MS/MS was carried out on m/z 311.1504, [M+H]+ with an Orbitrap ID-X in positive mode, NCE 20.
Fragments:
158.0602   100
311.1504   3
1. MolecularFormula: C17H18N4O2
2. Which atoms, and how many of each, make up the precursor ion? C17H19N4O2+
3. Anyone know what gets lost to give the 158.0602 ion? C7H11N3O
4. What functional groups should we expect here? amide, benzene ring, indole, piperidine
5. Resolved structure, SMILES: Cn1ccc2c(C(=O)N3CCC(c4ncon4)CC3)cccc21
